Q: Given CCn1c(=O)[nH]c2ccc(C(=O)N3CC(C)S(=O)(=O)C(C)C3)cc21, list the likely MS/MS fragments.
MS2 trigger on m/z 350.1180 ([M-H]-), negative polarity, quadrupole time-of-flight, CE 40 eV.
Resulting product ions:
strong (>30%): 160.0643 [C9H8N2O-] 161.0723 [C9H9N2O-] 244.1095 [C13H14N3O2-] 350.1191 [C16H20N3O4S-]
medium (5-30%): 133.0412 [C7H5N2O-] 181.1096 188.0953 200.0834 [C11H10N3O-] 215.0695 216.0784 [C11H10N3O2-] 258.1258 [C14H16N3O2-] 286.1564 [C16H20N3O2-] 321.0797 [C14H15N3O4S-] 322.0872 [C14H16N3O4S-]
weak (<5%): 132.0325 187.0872
